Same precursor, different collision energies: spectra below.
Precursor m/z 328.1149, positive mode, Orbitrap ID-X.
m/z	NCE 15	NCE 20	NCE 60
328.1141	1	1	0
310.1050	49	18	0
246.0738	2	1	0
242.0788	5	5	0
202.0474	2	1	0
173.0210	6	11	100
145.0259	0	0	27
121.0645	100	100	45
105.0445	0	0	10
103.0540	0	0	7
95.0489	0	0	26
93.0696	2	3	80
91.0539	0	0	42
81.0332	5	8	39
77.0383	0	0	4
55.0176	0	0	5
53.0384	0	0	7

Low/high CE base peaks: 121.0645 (C8H9O+) / 173.0210 (C8H4F3O+).
- Determine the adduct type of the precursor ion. [M+H]+
- Write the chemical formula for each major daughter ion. 310.1050 C16H15F3NO2+, 173.0210 C8H4F3O+, 145.0259 C7H4F3+, 121.0645 C8H9O+, 95.0489 C6H7O+, 93.0696 C7H9+, 91.0539 C7H7+, 81.0332 C5H5O+
- What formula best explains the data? C16H16F3NO3
- Structural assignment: CC(O)(CNC(=O)c1ccccc1C(F)(F)F)Cc1ccco1
